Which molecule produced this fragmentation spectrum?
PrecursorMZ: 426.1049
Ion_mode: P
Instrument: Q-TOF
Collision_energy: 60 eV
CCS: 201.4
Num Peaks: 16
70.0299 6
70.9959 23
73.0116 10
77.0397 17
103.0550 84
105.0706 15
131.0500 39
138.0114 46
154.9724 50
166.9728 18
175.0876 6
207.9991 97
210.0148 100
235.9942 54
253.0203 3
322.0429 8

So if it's [M+H]+, the molecule itself is 426.1049 - 1.0073 = 425.0976 Da.
My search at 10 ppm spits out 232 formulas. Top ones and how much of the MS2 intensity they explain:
C19H21ClFN3O3S 0.0 ppm, 100%
C18H21FN3O4PS +0.4 ppm, 100%
C15H20ClN9S2 +1.1 ppm, 99%
C11H21FN9O2PS2 -1.2 ppm, 100%
C22H20ClN3O2S +2.7 ppm, 100%
Tie-break: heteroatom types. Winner C22H20ClN3O2S (+2.7 ppm, RDBE 14); runner-up C19H21ClFN3O3S needs more element kinds.
Given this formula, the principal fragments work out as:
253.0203 C11H10ClN2OS+, loss of C11H11NO
235.9942 C11H7ClNOS+, loss of C11H14N2O
210.0148 C10H9ClNS+, loss of C12H12N2O2
207.9991 C10H7ClNS+, loss of C12H14N2O2
131.0500 C9H7O+, loss of C13H14ClN3OS
105.0706 C8H9+, loss of C14H12ClN3O2S
103.0550 C8H7+, loss of C14H14ClN3O2S
77.0397 C6H5+, loss of C16H16ClN3O2S; phenyl
70.0299 C3H4NO+, loss of C19H17ClN2OS
Fragmentation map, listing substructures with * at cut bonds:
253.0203 *N(*)C(=O)c1sc(-c2cccc(Cl)c2)nc1C
235.9942 *C(=O)c1sc(-c2cccc(Cl)c2)nc1C
210.0148 *c1sc(-c2cccc(Cl)c2)nc1C
207.9991 *c1sc(-c2cccc(Cl)c2)nc1C
The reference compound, Cc1nc(-c2cccc(Cl)c2)sc1C(=O)N1CCNC(=O)CC1c1ccccc1, has the formula C22H20ClN3O2S.
